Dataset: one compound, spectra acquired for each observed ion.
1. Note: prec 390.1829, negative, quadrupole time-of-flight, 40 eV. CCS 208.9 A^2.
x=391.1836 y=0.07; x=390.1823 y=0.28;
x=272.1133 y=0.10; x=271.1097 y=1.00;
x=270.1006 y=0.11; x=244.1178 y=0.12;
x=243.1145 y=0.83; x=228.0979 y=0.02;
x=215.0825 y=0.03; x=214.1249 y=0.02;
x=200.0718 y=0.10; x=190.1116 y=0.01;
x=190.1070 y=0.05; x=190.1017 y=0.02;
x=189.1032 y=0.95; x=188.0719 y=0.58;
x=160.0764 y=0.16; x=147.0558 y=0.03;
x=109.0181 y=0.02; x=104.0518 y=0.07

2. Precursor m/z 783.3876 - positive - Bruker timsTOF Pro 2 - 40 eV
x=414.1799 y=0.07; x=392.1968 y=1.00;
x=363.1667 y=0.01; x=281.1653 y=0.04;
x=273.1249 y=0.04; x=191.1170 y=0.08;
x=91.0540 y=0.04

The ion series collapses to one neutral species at 391.1902 from 390.1829 as [M-H]-; 391.1902 from 783.3876 as [2M+H]+.
Question: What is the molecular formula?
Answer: C23H25N3O3
Question: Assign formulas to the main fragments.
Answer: from the [2M+H]+ precursor, 392.1968 C23H26N3O3+; 281.1653 C18H21N2O+; 273.1249 C15H17N2O3+; 191.1170 C11H15N2O+; 91.0540 C7H7+
Question: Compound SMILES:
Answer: Cc1cc(NC(=O)C2CC(=O)N(Cc3ccccc3)C2)ccc1N1CCCC1=O
Question: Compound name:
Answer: 1-benzyl-N-[3-methyl-4-(2-oxopyrrolidin-1-yl)phenyl]-5-oxopyrrolidine-3-carboxamide
